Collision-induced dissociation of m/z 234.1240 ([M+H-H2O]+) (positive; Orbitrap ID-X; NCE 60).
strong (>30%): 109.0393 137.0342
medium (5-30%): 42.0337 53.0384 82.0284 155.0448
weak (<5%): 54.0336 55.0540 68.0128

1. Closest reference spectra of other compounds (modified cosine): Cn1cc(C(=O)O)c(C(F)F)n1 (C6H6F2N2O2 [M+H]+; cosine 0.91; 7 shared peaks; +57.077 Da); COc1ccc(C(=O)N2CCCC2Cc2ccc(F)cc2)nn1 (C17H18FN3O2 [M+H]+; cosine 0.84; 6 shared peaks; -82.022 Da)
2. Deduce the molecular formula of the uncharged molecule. C12H17N3O3
3. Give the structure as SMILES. CC1CCN(C(=O)c2c(C(=O)O)cnn2C)CC1
